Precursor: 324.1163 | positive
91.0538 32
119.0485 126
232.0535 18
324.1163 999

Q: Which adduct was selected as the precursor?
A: [M+H]+
Q: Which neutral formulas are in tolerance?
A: C17H19ClFNO2 (+0.6 ppm), C8H15F2N9OS (+0.6 ppm), C18H17N3OS (-0.6 ppm), C20H18ClNO (+4.1 ppm), C12H19ClF5NO (+4.6 ppm); 25 CHNOPSFCl formulas within 5 ppm
Q: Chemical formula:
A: C18H17N3OS
Q: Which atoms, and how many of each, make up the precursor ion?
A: C18H18N3OS+
Q: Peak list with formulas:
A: 119.0485 C8H7O+; 91.0538 C7H7+
Q: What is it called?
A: [4-amino-2-(benzylamino)-1,3-thiazol-5-yl](4-methylphenyl)methanone
Q: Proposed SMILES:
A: Cc1ccc(C(=O)c2sc(NCc3ccccc3)nc2N)cc1
Q: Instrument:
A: Orbitrap ID-X
Q: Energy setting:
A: NCE 20
